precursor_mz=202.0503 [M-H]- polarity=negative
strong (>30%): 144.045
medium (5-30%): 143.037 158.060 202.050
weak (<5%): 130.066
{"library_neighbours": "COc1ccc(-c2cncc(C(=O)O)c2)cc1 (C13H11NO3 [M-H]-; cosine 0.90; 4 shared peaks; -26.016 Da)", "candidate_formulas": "C6H10ClN5O (+0.9 ppm), C5H10N5O2P (+1.8 ppm), C11H9NO3 (-3.3 ppm); 5 CHNOPSFCl formulas within 5 ppm", "formula": "C11H9NO3", "precursor_ion": "C11H8NO3-", "fragments": "158.060 C10H8NO-, 144.045 C9H6NO-, 143.037 C9H5NO-", "smiles": "c1c(OC)nc2ccccc2c1C(=O)O", "instrument": "Orbitrap ID-X", "collision_energy": "merged NCE 15/20/60"}
